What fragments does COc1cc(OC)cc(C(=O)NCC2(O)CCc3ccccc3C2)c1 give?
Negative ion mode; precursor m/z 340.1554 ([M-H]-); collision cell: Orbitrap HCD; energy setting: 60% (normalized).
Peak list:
peakList = [(41.9980, 100), (95.0132, 34), (122.0366, 37), (137.0600, 29), (156.0812, 19), (180.0658, 11), (184.0761, 13), (292.0975, 14)]
